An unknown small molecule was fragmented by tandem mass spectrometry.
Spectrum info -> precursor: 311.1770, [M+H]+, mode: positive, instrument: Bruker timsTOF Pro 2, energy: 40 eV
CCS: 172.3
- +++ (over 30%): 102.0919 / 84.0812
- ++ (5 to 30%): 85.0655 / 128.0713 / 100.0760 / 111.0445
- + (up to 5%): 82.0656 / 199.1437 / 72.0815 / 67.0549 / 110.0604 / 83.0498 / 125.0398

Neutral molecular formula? C16H23FN2O3
Functional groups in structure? alcohol; urea; benzene ring; pyrrolidine; aryl fluoride
Canonical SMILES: CCC(CNC(=O)N1CCCC1CO)Oc1ccccc1F
Library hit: (2R)-N-[2-(2-fluorophenoxy)butyl]-2-(hydroxymethyl)pyrrolidine-1-carboxamide
